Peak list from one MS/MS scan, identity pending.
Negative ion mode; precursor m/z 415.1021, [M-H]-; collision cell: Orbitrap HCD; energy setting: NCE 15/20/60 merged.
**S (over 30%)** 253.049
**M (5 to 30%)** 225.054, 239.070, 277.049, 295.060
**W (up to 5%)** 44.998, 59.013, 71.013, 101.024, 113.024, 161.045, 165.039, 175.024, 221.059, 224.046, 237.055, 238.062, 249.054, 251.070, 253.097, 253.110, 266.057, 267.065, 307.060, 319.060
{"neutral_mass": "416.1107", "precursor_ion": "C21H19O9-", "fragments": "295.060 C17H11O5-, 277.049 C17H9O4-, 267.065 C16H11O4-, 253.049 C15H9O4-, 249.054 C16H9O3-, 239.070 C15H11O3-, 225.054 C14H9O3-", "neutral_losses": "C6H10O5 (an anhydrohexose) to 253.049", "diagnostic_ions": "113.024 = hexuronic-acid or hexose ring fragment", "formula": "C21H20O9", "rdbe": "12", "class": "Benzenoids > Anthracenes", "np_class": "Polyketides / Polycyclic aromatic polyketides", "groups": "ketone; phenol; alcohol; glycoside; benzene ring", "smiles": "Cc1cc(O)c2c(c1)C(=O)c1cccc(OC3OC(CO)C(O)C(O)C3O)c1C2=O", "name": "Chrysophanol-8-O-beta-D-glucopyranoside"}
